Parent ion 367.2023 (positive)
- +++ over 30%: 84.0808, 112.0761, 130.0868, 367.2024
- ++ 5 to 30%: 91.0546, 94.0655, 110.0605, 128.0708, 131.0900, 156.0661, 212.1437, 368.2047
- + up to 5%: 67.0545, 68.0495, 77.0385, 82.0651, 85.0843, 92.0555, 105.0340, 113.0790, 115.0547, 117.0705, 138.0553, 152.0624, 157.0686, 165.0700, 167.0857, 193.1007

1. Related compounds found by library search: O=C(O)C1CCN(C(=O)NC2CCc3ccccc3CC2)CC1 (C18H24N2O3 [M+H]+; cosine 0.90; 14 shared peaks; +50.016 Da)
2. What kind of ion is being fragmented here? [M+H]+
3. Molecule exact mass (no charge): 366.1943
4. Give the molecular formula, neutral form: C22H26N2O3
5. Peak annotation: 156.0661 C7H10NO3+; 130.0868 C6H12NO2+; 112.0761 C6H10NO+; 91.0546 C7H7+; 84.0808 C5H10N+
6. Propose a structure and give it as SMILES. O=C(O)C1CCN(C(=O)NCCC(c2ccccc2)c2ccccc2)CC1
7. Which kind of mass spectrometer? Bruker timsTOF Pro 2
8. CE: 20/40/60 eV combined
9. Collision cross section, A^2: 192.6
